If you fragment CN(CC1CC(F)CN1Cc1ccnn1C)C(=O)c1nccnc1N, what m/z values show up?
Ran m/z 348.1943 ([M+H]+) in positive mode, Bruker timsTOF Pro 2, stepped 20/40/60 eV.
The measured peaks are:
95.0605:100 348.1945:31 196.1249:17 330.1838:7 317.1513:4 223.0995:3
